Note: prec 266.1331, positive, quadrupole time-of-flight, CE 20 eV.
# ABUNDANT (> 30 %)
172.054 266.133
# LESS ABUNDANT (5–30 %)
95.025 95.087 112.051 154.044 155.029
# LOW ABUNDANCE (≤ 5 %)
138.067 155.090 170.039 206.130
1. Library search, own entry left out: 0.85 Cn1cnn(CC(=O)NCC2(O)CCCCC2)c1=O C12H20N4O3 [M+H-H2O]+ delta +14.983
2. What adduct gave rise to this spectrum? [M+H]+
3. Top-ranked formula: C13H19N3OS
4. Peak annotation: 206.130 C11H16N3O+, 172.054 C6H10N3OS+, 155.029 C6H7N2OS+, 154.044 C6H8N3S+, 138.067 C6H8N3O+, 112.051 C4H6N3O+, 95.087 C7H11+, 95.025 C4H3N2O+
5. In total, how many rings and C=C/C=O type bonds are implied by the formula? 6
6. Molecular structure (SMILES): O=C(c1cc[nH]n1)N1CCSC2(CCCCC2)C1
